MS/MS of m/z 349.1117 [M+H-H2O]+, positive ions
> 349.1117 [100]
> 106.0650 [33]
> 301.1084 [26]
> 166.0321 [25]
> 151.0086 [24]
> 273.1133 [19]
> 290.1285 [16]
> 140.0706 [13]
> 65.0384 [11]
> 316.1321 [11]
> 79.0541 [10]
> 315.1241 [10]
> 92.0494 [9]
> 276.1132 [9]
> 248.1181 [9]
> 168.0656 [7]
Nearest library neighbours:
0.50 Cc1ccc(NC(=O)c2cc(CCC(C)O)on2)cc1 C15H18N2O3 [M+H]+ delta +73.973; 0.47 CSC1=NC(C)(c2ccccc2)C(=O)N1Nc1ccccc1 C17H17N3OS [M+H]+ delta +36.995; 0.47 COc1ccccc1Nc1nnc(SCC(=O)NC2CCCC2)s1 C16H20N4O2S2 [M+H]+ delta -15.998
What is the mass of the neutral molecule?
366.1150
Molecular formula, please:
C19H18N4O2S
Annotate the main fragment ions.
166.0321 C8H8NOS+; 151.0086 C7H5NOS+; 106.0650 C7H8N+; 92.0494 C6H6N+
What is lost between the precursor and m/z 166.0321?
C11H9N3
Predicted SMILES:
COc1ccnc(C[S+]([O-])c2nc3ccc(-n4cccc4)cc3[nH]2)c1C
MS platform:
Orbitrap ID-X
Energy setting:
merged NCE 20/45/60
